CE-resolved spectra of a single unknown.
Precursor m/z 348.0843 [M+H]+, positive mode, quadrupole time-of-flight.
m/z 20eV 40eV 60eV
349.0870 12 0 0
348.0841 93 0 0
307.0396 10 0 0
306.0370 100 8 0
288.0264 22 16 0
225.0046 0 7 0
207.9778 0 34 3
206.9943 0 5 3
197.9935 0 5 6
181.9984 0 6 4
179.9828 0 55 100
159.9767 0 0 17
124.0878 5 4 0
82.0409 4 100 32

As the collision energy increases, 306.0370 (C10H8ClF3N5O+) gives way to 179.9828 (C6H2ClF3N+) as the dominant ion.
- Peak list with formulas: 306.0370 C10H8ClF3N5O+, 288.0264 C10H6ClF3N5+, 207.9778 C7H2ClF3NO+, 179.9828 C6H2ClF3N+
- Empirical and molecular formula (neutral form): C13H13ClF3N5O
- Report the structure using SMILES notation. CC(C)n1ncnc1CNC(=O)c1ncc(C(F)(F)F)cc1Cl
- Proposed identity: 3-chloro-N-{[1-(propan-2-yl)-1H-1,2,4-triazol-5-yl]methyl}-5-(trifluoromethyl)pyridine-2-carboxamide
